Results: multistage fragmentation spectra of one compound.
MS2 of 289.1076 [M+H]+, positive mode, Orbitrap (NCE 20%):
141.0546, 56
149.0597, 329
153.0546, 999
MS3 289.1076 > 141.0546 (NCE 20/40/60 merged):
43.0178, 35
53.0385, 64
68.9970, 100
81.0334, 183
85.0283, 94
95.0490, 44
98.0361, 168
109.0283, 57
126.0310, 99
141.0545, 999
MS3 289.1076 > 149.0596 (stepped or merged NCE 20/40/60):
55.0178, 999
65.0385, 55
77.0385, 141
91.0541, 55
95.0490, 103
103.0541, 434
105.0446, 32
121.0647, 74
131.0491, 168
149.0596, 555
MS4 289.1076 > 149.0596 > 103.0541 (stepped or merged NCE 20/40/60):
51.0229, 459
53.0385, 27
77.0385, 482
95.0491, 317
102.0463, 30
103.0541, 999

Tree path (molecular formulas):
C16H17O5+ -(C9H8O2)-> C7H9O3+
C16H17O5+ -(C7H8O3)-> C9H9O2+ -(CH2O2)-> C8H7+
Question: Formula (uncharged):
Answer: C16H16O5
Question: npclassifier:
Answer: Shikimates and Phenylpropanoids / Flavonoids / Chalcones
Question: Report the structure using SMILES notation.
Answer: COc1cc(O)cc(O)c1CCC(=O)c1ccc(O)cc1
Question: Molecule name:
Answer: Loureirin D
Question: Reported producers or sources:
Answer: Dracaena cochinchinensis
